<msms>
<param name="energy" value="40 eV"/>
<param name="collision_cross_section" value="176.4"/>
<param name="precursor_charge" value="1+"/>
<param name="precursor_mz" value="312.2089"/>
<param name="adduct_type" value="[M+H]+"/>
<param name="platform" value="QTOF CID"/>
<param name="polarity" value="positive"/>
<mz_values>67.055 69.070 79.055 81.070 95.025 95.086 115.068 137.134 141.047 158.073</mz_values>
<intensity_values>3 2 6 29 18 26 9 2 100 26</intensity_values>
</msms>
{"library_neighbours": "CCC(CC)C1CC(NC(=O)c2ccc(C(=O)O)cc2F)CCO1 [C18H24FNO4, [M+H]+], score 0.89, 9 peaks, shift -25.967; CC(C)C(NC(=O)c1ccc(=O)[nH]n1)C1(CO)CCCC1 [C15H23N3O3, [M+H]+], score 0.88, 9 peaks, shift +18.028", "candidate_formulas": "C9H26FN9S (+0.1 ppm), C16H26FN3O2 (+2.3 ppm), C15H31ClFNO2 (-3.6 ppm); 14 CHNOPSFCl formulas within 10 ppm", "formula": "C16H26FN3O2", "smiles": "CC(C)C(NC(=O)c1cnn(CCF)c1)C1(CO)CCCC1"}
